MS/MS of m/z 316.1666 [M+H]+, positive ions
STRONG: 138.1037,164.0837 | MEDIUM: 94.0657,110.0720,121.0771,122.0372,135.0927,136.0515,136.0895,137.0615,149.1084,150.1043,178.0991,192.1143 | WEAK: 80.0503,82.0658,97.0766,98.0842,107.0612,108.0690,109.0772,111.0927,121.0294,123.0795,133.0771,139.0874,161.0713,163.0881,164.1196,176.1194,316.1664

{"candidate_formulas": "C17H21N3O3 (+3.3 ppm), C9H25N5O5S (+5.3 ppm), C17H24ClF2N (+8.9 ppm); 33 CHNOPSFCl formulas within 10 ppm", "formula": "C17H21N3O3", "fragments": "178.0991 C9H12N3O+; 164.0837 C8H10N3O+; 150.1043 C8H12N3+; 138.1037 C7H12N3+; 136.0895 C7H10N3+; 122.0372 C5H4N3O+; 121.0771 C7H9N2+; 110.0720 C5H8N3+", "smiles": "O=C(CCOc1ccccc1OC)Nc1c2c(nn1C)CCC2", "instrument": "Bruker timsTOF Pro 2", "collision_energy": "40 eV", "ccs": "174.7"}
